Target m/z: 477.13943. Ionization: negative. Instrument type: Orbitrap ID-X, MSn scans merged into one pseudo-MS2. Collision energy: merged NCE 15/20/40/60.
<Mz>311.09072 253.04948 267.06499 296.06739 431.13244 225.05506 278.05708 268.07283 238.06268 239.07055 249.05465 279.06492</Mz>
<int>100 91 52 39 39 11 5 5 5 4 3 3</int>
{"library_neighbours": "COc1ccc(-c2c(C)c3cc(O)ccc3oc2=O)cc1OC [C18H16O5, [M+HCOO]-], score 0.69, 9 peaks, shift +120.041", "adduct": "[M+HCOO]-", "formula": "C22H24O9", "precursor_ion": "C23H25O11-", "fragments": "431.13244 C22H23O9-, 311.09072 C18H15O5-, 296.06739 C17H12O5-, 278.05708 C17H10O4-, 268.07283 C16H12O4-, 267.06499 C16H11O4-, 253.04948 C15H9O4-, 225.05506 C14H9O3-"}
